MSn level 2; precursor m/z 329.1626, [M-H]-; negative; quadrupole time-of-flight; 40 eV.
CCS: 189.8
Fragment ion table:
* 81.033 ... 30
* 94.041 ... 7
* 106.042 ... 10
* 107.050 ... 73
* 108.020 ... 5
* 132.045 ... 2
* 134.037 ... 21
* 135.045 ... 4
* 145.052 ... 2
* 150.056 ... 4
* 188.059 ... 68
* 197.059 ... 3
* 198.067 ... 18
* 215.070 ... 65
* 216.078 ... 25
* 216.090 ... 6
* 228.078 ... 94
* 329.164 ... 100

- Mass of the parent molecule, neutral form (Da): 330.1692
- Write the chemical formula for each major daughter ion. 228.078 C12H10N3O2-, 107.050 C7H7O-, 81.033 C5H5O-
- Elemental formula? C17H22N4O3
- What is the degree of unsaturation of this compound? 9
- SMILES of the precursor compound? Cc1ccc(O)c(C(=O)Nc2cnn(CCN3CCOCC3)c2)c1
- Chemical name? 2-hydroxy-5-methyl-N-{1-[2-(morpholin-4-yl)ethyl]-1H-pyrazol-4-yl}benzamide
